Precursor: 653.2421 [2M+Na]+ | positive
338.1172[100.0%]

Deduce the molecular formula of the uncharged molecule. C18H18FNO3
MS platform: Bruker timsTOF Pro 2
Energy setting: stepped 20/40/60 eV
Collision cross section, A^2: 264.8
